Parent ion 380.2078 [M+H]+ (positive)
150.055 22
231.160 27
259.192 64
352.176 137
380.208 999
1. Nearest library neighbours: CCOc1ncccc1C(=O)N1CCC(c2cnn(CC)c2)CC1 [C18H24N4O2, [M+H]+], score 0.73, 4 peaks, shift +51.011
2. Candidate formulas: C13H26F5N5O2 (-0.4 ppm), C21H25N5O2 (-0.8 ppm), C14H30F4N3O2P (-1.7 ppm), C16H25F4N5O (+2.6 ppm), C16H28F3N5S (-3.2 ppm); 22 CHNOPSFCl formulas within 5 ppm
3. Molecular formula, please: C21H25N5O2
4. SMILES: C1CC1c1ccc(N2CC3CN(C(=O)c4cccnc4OCC)CC3C2)nn1
5. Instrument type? Orbitrap ID-X
6. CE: NCE 20
